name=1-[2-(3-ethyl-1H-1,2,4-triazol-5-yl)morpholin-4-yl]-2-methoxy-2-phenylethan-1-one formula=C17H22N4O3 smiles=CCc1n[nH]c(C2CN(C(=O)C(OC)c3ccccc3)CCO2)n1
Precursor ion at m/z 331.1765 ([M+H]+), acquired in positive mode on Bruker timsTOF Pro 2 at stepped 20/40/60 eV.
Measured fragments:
[77.039,0.08] "C6H5+"|[91.054,0.31] "C7H7+"|[98.072,0.03] "C4H8N3+"|[103.055,0.04] "C8H7+"|[104.051,0.09] "C7H6N+"|[105.070,0.09] "C8H9+"|[118.065,0.04] "C8H8N+"|[121.065,0.12] "C8H9O+"|[124.087,0.33] "C6H10N3+"|[130.066,0.03] "C9H8N+"|[139.098,0.03] "C6H11N4+"|[165.114,0.04] "C8H13N4+"|[174.092,0.46] "C11H12NO+"|[181.109,0.04] "C8H13N4O+"|[200.119,0.16]|[202.087,0.05] "C12H12NO2+"|[228.114,0.03]|[271.156,1.00] "C15H19N4O+"|[299.151,0.89] "C16H19N4O2+"|[331.177,0.10] "C17H23N4O3+"
CCS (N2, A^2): 170.7
